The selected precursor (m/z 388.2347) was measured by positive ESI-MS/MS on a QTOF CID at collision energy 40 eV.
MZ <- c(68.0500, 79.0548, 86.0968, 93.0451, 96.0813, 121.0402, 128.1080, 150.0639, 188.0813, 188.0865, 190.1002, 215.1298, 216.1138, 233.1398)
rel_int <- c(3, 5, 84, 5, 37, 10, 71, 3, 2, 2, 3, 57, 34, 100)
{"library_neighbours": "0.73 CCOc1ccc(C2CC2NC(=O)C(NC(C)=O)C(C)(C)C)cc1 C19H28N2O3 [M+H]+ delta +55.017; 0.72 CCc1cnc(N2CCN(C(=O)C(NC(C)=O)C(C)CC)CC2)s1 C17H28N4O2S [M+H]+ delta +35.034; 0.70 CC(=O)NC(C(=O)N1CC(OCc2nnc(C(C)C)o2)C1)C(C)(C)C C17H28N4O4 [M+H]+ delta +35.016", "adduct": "[M+H]+", "neutral_mass": "387.2270", "formula": "C20H29N5O3", "smiles": "CC(=O)NC(C(=O)N1CC2CCC1CN2C(=O)c1cnc(C)cn1)C(C)(C)C"}
